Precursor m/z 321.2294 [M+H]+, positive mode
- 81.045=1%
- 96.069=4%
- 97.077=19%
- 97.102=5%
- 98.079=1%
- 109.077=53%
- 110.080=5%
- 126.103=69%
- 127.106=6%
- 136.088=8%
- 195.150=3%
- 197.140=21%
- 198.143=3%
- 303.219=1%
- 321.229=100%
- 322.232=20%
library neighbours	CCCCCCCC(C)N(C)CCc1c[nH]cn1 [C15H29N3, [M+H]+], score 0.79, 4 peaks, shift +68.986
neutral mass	320.2212
formula	C17H28N4O2
rdbe	6
smiles	CC(NC(=O)CC1CCCCC1)C(=O)NCCc1nccn1C
name	2-(2-cyclohexylacetamido)-N-[2-(1-methyl-1H-imidazol-2-yl)ethyl]propanamide
instrument	Bruker timsTOF Pro 2
collision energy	20/40/60 eV combined
ccs	180.0
